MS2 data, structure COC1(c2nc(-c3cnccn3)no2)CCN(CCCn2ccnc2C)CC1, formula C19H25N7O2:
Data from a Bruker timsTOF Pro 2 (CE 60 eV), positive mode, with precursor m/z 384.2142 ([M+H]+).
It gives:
Tall (over 30%):
79.030, 126.092, 133.052, 140.108, 201.078
Medium (5 to 30%):
94.065, 97.065, 99.081, 109.066, 110.061, 112.076, 122.061, 173.083, 214.110, 274.131, 302.162
Collision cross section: 183.6
